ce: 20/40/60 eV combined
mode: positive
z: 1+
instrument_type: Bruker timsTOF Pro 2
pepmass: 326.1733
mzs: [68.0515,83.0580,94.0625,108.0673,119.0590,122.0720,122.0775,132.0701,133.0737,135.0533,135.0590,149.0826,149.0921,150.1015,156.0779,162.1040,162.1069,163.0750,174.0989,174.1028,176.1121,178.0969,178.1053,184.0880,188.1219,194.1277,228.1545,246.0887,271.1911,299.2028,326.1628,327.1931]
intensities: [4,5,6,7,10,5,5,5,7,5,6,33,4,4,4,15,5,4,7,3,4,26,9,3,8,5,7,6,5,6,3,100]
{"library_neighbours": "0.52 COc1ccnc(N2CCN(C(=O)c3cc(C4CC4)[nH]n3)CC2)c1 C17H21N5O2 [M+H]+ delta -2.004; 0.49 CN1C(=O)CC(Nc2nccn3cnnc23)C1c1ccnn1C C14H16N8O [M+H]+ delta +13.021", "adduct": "[M+H]+", "neutral_mass": "325.1651", "formula": "C16H19N7O", "precursor_ion": "C16H20N7O+", "fragments": "178.0969 C9H12N3O+; 149.0826 C7H9N4+; 133.0737 C8H9N2+; 119.0590 C7H7N2+; 108.0673 C6H8N2+", "smiles": "Cc1cc2c(NC3CC(=O)N(C)C3c3ccnn3C)nccn2n1"}
